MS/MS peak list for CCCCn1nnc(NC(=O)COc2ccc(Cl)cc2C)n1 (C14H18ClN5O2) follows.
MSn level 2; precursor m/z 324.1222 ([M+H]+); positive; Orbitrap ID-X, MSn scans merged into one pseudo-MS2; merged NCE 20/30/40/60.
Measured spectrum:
strong (>30%): 89.0384 [C7H5+] 98.9995 [C5H4Cl+] 125.0151 [C7H6Cl+] 126.0409 [C3H4N5O+] 155.0257 [C8H8ClO+] 268.0597 [C10H11ClN5O2+] 324.1219 [C14H19ClN5O2+]
medium (5-30%): 55.0290 63.0228 86.0459 [CH4N5+] 90.0463 [C7H6+] 127.0308 [C7H8Cl+] 153.0213 182.1037 [C7H12N5O+] 183.1114 [C7H13N5O+] 250.0489 [C10H9ClN5O+]
